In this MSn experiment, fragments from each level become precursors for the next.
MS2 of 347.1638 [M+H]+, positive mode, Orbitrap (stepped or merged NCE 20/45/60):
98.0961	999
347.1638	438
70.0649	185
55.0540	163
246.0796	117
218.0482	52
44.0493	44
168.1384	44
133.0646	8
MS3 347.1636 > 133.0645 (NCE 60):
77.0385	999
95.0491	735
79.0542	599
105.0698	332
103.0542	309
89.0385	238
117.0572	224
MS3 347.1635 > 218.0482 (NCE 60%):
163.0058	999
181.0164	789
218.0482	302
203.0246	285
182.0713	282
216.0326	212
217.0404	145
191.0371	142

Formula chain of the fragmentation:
C18H24ClN4O+ -(C7H15NO)-> C11H9ClN3+
Which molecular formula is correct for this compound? C18H23ClN4O
Can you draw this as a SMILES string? c1nc2nc(NC3CCN(CC4CCOC4)CC3)ccc2cc1Cl
